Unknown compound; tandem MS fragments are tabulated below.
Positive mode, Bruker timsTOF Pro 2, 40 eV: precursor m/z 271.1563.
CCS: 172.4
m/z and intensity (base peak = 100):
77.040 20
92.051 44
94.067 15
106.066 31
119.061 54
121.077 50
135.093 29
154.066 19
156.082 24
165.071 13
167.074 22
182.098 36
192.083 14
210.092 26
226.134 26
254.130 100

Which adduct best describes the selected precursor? [M+H]+
Neutral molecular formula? C15H18N4O
Top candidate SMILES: NCc1cccc(NC(=O)C2CCc3cncn3C2)c1
